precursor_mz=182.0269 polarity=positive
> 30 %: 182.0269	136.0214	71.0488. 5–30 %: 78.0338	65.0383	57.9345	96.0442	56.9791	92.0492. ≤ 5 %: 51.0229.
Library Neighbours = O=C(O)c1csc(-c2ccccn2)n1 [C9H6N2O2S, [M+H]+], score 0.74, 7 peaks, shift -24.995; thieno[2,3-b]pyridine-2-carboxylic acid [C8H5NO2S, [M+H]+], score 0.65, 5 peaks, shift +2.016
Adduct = [M+H-H2O]+
Candidate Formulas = C6H11F2NS2 (+0.5 ppm), C8H9NO3S (-0.6 ppm), C6H3F2N5O (-1.9 ppm), C9H2FN5 (+3.8 ppm), C5H7F2NO5 (+4.8 ppm)
Formula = C8H9NO3S
Precursor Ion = C8H8NO2S+
Groups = carboxylic acid, thiazole
Smiles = O=C(O)c1csc(C2CCCO2)n1
Instrument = Orbitrap ID-X, MSn scans merged into one pseudo-MS2
Collision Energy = NCE 20/40/45/60 merged
